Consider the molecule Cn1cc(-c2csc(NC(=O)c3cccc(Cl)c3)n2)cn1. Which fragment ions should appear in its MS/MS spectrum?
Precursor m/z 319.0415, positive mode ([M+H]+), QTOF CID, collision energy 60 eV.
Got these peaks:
        Peak m/z    abundance [%]
=================================
         74.0160                4
         75.0235                9
        111.0005              100
        138.9979               22
